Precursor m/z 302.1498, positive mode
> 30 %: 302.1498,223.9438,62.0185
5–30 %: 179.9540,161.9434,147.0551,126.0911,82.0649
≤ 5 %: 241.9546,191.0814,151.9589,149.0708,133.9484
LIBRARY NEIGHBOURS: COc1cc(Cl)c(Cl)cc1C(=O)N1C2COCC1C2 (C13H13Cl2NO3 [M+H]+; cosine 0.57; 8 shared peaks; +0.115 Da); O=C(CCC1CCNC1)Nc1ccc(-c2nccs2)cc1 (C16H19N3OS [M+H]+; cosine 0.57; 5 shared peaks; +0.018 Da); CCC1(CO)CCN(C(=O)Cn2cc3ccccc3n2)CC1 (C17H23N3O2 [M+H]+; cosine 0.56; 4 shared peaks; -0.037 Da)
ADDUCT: [M+H]+
CANDIDATE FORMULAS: C16H19N3O3 (-0.4 ppm), C8H23N5O5S (+1.8 ppm), C11H20ClN7O (+2.4 ppm); 15 CHNOPSFCl formulas within 5 ppm
FORMULA: C16H19N3O3
PRECURSOR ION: C16H20N3O3+
SMILES: c1ccc2c(c1)OCC(c1noc(CC3CCNCC3)n1)O2
INSTRUMENT: Orbitrap ID-X
COLLISION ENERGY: 20% (normalized)
